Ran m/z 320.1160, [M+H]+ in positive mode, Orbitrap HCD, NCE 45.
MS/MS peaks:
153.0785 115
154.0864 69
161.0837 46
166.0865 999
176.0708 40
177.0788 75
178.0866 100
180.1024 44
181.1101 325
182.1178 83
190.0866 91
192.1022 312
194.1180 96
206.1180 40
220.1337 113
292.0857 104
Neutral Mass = 319.1090
Precursor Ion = C13H22NO6S+
Fragments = 292.0857 C11H18NO6S+; 220.1337 C13H18NO2+; 194.1180 C11H16NO2+; 192.1022 C11H14NO2+; 181.1101 C10H15NO2+; 178.0866 C10H12NO2+; 166.0865 C9H12NO2+; 153.0785 C8H11NO2+
Neutral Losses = C2H4 (ethylene) to 292.0857
Formula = C13H21NO6S
Rdbe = 4
Class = Methoxybenzenes
Groups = alcohol, methoxy, aniline nitrogen, sulfonic acid, benzene ring
Smiles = O=S(=O)(O)CC(O)CN(CC)c1cc(OC)cc(OC)c1
Name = DAOS
